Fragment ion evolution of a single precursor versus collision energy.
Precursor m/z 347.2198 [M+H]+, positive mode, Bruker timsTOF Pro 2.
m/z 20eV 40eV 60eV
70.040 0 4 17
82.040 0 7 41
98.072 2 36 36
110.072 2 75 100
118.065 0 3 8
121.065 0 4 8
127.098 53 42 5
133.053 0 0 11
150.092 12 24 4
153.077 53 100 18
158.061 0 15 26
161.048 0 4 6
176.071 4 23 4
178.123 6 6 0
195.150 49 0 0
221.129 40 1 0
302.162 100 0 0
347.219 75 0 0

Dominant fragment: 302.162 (C15H20N5O2+) at low energy, 110.072 (C5H8N3+) at high energy.
Question: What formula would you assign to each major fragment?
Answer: 302.162 C15H20N5O2+, 221.129 C12H17N2O2+, 195.150 C11H19N2O+, 176.071 C10H10NO2+, 158.061 C10H8NO+, 153.077 C6H9N4O+, 150.092 C9H12NO+, 133.053 C6H5N4+
Question: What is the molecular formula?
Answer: C17H26N6O2
Question: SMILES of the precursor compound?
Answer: CCn1cnnc1CNC(=O)NCC(c1cccc(OC)c1)N(C)C
Question: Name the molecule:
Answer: 1-[2-(dimethylamino)-2-(3-methoxyphenyl)ethyl]-3-[(4-ethyl-4H-1,2,4-triazol-3-yl)methyl]urea
